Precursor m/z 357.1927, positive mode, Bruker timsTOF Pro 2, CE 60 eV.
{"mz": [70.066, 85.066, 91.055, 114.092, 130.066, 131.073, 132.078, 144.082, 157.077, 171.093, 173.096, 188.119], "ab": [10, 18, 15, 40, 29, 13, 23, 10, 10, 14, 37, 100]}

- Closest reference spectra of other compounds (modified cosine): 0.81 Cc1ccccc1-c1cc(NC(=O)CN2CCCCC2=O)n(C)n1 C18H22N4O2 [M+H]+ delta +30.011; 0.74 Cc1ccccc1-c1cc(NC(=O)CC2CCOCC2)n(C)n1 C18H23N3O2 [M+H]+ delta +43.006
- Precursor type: [M+H]+
- Formula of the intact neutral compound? C19H24N4O3
- Identify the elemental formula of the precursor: C19H25N4O3+
- Which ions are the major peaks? 188.119 C11H14N3+, 171.093 C11H11N2+, 114.092 C6H12NO+, 91.055 C7H7+, 85.066 C5H9O+
- Which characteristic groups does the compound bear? amide, lactam, alcohol, benzene ring, pyrazole
- Translate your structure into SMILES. Cc1ccccc1-c1cc(NC(=O)CN2CCCCC(O)C2=O)n(C)n1
